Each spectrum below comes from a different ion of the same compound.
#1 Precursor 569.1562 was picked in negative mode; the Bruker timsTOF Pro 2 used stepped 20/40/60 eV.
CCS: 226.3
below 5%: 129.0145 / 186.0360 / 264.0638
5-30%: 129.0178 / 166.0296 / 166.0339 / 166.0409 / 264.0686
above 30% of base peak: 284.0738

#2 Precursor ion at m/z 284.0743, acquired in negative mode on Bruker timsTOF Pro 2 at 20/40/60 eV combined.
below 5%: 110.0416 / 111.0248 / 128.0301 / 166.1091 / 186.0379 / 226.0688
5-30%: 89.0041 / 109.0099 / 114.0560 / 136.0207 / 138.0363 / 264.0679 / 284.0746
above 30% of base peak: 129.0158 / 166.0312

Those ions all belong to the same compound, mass 285.0817 from 569.1562 as [2M-H]-, 285.0816 from 284.0743 as [M-H]-.
What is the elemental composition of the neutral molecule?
C13H13F2NO4
Assign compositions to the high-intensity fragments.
from the [M-H]- precursor, 166.0312 C8H5FNO2-, 138.0363 C7H5FNO-, 136.0207 C7H3FNO-, 129.0158 C6H3F2O-, 109.0099 C6H2FO-
Predicted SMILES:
O=C(COc1ccc(F)cc1F)NC1CC(C(=O)O)C1
Best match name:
(1s,3s)-3-[2-(2,4-difluorophenoxy)acetamido]cyclobutane-1-carboxylic acid
